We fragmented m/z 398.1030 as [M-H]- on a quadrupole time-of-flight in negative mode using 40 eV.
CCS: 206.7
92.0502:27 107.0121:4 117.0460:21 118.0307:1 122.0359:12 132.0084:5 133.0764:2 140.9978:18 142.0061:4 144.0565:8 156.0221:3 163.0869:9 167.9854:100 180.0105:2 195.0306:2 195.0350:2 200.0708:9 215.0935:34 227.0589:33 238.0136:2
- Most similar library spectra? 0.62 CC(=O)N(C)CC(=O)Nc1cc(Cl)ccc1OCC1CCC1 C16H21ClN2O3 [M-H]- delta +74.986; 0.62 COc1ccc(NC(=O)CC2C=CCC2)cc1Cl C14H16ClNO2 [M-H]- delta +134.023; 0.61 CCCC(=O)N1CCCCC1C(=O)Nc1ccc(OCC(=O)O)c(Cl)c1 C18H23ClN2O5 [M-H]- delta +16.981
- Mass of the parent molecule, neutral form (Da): 399.1098
- Which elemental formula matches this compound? C19H18ClN5O3
- Which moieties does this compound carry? amide; methoxy; benzene ring; aryl chloride
- Give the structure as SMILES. COc1ccc(Cl)cc1NC(=O)CN(C)C(=O)c1cnn(-c2ccccc2)n1
